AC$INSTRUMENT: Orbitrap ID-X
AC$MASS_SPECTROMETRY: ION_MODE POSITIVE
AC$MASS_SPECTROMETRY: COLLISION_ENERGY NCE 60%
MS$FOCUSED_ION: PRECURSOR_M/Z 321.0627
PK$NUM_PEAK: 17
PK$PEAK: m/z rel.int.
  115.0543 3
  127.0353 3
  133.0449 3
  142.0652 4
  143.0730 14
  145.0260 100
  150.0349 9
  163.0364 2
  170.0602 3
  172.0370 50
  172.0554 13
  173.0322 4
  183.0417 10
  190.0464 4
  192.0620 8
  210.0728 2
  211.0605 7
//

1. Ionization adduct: [M+H]+
2. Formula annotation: C11H11F3N4O2S
3. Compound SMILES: NS(=O)(=O)CCc1cn(-c2ccccc2C(F)(F)F)nn1
